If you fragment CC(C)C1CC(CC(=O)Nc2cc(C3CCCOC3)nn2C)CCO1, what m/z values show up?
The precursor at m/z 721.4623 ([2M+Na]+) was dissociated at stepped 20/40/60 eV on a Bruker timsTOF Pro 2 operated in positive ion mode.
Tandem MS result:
[331.202 = 44 = C19H27N2O3+ | 372.226 = 100 = C19H31N3NaO3+]
